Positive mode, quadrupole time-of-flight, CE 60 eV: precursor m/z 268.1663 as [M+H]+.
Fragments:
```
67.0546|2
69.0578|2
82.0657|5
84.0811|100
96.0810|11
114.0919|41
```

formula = C13H21N3O3
smiles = C1CCCC(C(=O)O)N1Cc1noc(CCCC)n1
